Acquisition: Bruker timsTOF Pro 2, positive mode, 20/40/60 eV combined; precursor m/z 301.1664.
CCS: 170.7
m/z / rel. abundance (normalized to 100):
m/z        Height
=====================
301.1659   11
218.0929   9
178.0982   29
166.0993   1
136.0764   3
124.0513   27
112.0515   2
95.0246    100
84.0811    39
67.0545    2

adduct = [M+H]+
formula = C16H20N4O2
smiles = COc1cccc(NC2CCN(C(=O)c3cc[nH]n3)CC2)c1
